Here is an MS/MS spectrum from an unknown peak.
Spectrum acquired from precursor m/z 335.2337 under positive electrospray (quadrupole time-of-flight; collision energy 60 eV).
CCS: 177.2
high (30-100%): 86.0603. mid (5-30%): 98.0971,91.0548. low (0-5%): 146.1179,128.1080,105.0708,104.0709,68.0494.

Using [M+H]+, the arithmetic 335.2337 - 1.0073 gives 334.2264 Da for M.
Mass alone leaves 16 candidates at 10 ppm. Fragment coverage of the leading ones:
C12H30N8OS +0.3 ppm, 87%
C19H30N2O3 +2.3 ppm, 100%
C17H27FN6 -5.1 ppm, 95%
The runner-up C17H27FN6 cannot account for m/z 146.1179, which C19H30N2O3 explains as C7H16NO2+.
Result: C19H30N2O3 explains the most MS/MS signal at +2.3 ppm, RDBE 6.
Formulas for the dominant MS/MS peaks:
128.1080 C7H14NO+, loss of C12H17NO2
98.0971 C6H12N+, loss of C13H19NO3
91.0548 C7H7+, loss of C12H24N2O3; benzyl/tropylium
86.0603 C4H8NO+, loss of C15H23NO2
Fragment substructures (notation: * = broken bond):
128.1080 *C(C)CC1COCCN1*
91.0548 *Cc1ccccc1
86.0603 *C1COCCN1*
Formula C19H30N2O3 - structure CC(C)(CNC(=O)N1CCOCC1CC(C)O)Cc1ccccc1.
